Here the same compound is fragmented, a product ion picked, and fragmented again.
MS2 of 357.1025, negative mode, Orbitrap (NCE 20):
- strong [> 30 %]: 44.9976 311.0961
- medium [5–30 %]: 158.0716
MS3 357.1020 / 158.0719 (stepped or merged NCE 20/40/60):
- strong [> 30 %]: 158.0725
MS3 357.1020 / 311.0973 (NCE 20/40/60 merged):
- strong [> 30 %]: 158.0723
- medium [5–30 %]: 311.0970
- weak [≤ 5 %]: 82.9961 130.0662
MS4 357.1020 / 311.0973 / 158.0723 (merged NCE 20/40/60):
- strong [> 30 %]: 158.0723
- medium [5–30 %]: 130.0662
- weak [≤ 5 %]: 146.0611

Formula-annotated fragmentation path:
C17H17N4O3S-, minus C8H9NO3S gives C9H8N3-
C17H17N4O3S-, minus CH2O2 gives C16H15N4OS-, minus C7H7NOS gives C9H8N3-
adduct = [M+HCOO]-
formula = C16H16N4OS
smiles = Cc1cc(-c2cccnc2)nn1CCNC(=O)c1ccsc1
